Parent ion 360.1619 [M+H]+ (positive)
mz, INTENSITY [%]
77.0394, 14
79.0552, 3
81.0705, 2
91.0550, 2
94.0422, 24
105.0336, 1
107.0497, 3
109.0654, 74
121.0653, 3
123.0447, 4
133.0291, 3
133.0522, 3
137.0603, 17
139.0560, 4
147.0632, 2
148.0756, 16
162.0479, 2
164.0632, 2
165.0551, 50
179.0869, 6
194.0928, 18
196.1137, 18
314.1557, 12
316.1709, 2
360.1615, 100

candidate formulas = C14H26N5O2PS (+0.4 ppm), C20H22FNO4 (+3.7 ppm), C18H22FN5S (-9.4 ppm); 65 CHNOPSFCl formulas within 10 ppm
formula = C20H22FNO4
fragments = 314.1557 C19H21FNO2+, 196.1137 C11H15FNO+, 179.0869 C11H12FO+, 165.0551 C9H9O3+, 148.0756 C9H10NO+, 139.0560 C8H8FO+
neutral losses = CH2O2 (formic acid (or H2O + CO)) to 314.1557
smiles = COc1cccc(C(C(=O)O)N2CCC(c3ccc(OC)c(F)c3)C2)c1
instrument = Bruker timsTOF Pro 2
collision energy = stepped 20/40/60 eV
ccs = 188.7
